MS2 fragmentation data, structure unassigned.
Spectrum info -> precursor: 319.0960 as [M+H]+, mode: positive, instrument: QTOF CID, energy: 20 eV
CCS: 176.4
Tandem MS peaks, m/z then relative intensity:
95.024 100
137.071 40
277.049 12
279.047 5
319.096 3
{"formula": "C15H15ClN4O2", "smiles": "COc1c(Cl)cccc1-c1noc(-c2ccnn2C(C)C)n1"}
